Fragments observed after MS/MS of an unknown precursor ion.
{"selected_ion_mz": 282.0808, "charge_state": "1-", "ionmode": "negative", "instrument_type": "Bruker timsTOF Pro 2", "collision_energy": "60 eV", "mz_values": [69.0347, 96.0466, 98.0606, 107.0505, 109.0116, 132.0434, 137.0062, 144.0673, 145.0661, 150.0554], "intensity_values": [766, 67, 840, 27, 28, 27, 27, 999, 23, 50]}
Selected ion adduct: [M-H]-
From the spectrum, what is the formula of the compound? C13H17NO4S
Compound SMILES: Cc1ccc(CC(=O)N2CCC(O)(C(=O)O)CC2)s1
